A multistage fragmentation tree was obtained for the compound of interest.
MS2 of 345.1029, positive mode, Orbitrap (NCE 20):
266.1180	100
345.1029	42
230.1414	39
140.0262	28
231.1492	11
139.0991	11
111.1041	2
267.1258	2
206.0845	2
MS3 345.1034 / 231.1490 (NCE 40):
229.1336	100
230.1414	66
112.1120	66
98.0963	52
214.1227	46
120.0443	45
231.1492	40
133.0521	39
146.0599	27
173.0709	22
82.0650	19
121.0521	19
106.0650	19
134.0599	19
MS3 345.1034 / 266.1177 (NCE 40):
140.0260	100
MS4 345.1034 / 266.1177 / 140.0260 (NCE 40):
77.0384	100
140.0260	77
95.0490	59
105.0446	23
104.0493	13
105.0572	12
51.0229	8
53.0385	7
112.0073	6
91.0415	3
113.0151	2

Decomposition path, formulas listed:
C15H22ClN2O3S+, minus CH3ClO2S gives C14H19N2O+
C15H22ClN2O3S+, minus CH3O2S gives C14H19ClN2O+, minus C7H12NO gives C7H7ClN+
{"adduct": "[M+H]+", "formula": "C15H21ClN2O3S", "smiles": "S(C)(=O)(=O)N(CC(=O)N1CCC(C)CC1)c1ccccc1Cl"}
